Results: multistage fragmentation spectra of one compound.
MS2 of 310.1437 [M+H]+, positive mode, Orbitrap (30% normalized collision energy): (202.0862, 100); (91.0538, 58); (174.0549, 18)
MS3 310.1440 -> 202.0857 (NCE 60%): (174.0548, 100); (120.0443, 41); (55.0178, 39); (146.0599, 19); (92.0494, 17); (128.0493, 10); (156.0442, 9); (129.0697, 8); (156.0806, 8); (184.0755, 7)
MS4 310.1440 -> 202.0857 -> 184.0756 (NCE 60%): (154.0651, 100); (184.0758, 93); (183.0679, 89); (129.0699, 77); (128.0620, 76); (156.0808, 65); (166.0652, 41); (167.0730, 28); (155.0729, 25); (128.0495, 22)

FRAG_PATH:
C19H20NO3+ -(C7H8O)-> C12H12NO2+ -(H2O)-> C12H10NO+
1. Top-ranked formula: C19H19NO3
2. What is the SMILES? O=c1c(CCCOCc2ccccc2)c(O)[nH]c2ccccc12
